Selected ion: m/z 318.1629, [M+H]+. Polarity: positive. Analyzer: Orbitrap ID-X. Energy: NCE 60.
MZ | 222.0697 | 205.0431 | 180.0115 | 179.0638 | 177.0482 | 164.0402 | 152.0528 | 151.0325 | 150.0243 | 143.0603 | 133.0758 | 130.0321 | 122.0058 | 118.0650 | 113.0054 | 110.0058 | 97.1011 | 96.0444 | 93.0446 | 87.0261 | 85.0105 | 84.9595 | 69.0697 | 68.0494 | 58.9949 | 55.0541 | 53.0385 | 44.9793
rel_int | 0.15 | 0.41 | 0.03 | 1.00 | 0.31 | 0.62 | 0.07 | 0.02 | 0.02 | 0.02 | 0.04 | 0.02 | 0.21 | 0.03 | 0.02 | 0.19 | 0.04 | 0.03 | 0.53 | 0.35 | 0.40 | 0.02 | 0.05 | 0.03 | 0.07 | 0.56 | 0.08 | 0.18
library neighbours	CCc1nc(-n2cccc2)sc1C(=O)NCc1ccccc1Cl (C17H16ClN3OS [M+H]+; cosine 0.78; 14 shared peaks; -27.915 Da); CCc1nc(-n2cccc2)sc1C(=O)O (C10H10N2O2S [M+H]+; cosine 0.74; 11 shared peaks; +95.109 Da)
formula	C17H23N3OS
precursor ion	C17H24N3OS+
fragments	205.0431 C10H9N2OS+, 179.0638 C9H11N2S+, 177.0482 C9H9N2S+, 164.0402 C8H8N2S+, 55.0541 C4H7+
name	4-ETHYL-N-(4-METHYLCYCLOHEXYL)-2-(1H-PYRROL-1-YL)-1,3-THIAZOLE-5-CARBOXAMIDE
smiles	CCc1nc(-n2cccc2)sc1C(=O)NC1CCC(C)CC1
